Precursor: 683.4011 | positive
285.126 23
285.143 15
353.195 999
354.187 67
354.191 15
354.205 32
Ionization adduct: [2M+Na]+
Monoisotopic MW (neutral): 330.2056
Anyone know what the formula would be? C18H26N4O2
Which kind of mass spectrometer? Bruker timsTOF Pro 2
Which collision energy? 60 eV
CCS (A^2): 258.7
